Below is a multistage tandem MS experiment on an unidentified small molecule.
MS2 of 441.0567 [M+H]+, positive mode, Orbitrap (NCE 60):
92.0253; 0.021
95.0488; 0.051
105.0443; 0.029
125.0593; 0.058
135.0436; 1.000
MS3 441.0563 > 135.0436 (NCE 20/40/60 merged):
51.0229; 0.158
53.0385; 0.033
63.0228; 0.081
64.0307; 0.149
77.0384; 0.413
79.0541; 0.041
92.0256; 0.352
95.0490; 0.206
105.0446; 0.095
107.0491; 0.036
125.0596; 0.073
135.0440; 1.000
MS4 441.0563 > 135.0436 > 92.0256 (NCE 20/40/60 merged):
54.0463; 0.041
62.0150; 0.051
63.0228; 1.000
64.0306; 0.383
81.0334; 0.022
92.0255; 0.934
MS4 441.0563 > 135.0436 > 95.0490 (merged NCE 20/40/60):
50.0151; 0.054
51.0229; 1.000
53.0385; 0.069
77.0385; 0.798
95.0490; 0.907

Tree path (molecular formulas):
C20H18BrN4O3+ -(C12H11BrN4O)-> C8H7O2+ -(C2H3O)-> C6H4O+
C20H18BrN4O3+ -(C12H11BrN4O)-> C8H7O2+ -(C2O)-> C6H7O+
FORMULA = C20H17BrN4O3
SMILES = c1cc(OC)ccc1C(=O)Nc1nccnc1C(=O)NCc1ccc(Br)cc1
NAME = N-[(4-BROMOPHENYL)METHYL]-3-(4-METHOXYBENZAMIDO)PYRAZINE-2-CARBOXAMIDE
